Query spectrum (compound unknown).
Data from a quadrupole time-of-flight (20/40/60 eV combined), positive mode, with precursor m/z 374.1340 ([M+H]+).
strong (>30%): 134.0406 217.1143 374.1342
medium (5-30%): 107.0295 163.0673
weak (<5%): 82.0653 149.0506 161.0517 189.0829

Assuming [M+H]+, subtracting the adduct gives 374.1340 - 1.0073 = 373.1267 Da for the neutral.
Taking C19H20FN3O2S from the 104 candidates at 10 ppm (+1.9 ppm error, RDBE 11).
What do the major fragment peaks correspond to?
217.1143 C13H14FN2+, loss of C6H7NO2S
163.0673 C9H8FN2+, loss of C10H13NO2S
134.0406 C8H5FN+, loss of C11H16N2O2S
107.0295 C7H4F+, loss of C12H17N3O2S
Substructure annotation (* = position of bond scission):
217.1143 *C1CCN(Cc2cc(C#N)ccc2F)CC1
134.0406 *Cc1cc(C#N)ccc1F
107.0295 *Cc1cc(*)ccc1F
We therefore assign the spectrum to c1(C#N)ccc(F)c(CN2CCC(NS(=O)(=O)c3ccccc3)CC2)c1, a compound of formula C19H20FN3O2S.
